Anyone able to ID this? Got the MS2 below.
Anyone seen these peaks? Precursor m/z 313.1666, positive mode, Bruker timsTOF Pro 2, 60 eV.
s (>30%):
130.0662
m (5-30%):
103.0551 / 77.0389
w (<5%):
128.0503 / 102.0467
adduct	[M+H]+
formula	C17H20N4O2
smiles	Cc1noc(C2CCC(CNCc3cccc4[nH]ccc34)O2)n1
